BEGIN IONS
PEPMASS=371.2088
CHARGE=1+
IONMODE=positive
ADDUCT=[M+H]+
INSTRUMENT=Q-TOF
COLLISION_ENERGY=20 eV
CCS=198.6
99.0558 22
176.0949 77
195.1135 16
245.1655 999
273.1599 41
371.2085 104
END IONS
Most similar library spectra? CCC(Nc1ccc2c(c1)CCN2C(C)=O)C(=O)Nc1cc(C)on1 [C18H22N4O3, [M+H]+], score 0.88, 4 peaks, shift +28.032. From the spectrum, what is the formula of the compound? C20H26N4O3. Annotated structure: CCCCC(Nc1ccc2c(c1)CCCC(=O)N2)C(=O)Nc1cc(C)on1.
